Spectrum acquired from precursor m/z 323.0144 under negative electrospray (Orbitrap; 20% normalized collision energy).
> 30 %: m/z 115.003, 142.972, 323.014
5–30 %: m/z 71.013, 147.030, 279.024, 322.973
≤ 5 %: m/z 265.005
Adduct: [M-H]-
Candidate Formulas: C15H13ClO4S (-1.9 ppm), C8H13ClN6O2S2 (-4.1 ppm), C10H16ClF3O2S2 (-4.8 ppm); 56 CHNOPSFCl formulas within 5 ppm
Formula: C15H13ClO4S
Neutral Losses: CO2 (carbon dioxide) to 279.024
Smiles: O=C1OC2C3CC(C2Sc2ccc(Cl)cc2)C(C(=O)O)C13
